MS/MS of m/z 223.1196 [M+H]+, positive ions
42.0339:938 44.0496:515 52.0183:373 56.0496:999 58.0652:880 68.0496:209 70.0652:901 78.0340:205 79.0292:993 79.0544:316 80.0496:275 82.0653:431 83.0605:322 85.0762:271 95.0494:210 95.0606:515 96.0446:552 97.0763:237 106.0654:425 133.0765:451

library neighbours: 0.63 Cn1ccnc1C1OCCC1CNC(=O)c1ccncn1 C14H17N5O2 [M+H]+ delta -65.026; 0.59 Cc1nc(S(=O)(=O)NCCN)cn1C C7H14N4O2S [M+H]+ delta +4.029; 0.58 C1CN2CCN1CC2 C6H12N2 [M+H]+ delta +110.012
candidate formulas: C7H15FN4O3 (-2.2 ppm), C10H14N4O2 (+2.9 ppm), C8H19N2O3P (-4.5 ppm)
formula: C10H14N4O2
precursor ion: C10H15N4O2+
rdbe: 6
groups: carboxylic acid; tertiary amine; piperazine
smiles: n1nc(N2CCN(C)CC2)ccc1C(=O)O
name: 6-(4-methylpiperazin-1-yl)pyridazine-3-carboxylic acid
instrument: Orbitrap ID-X
collision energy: NCE 60
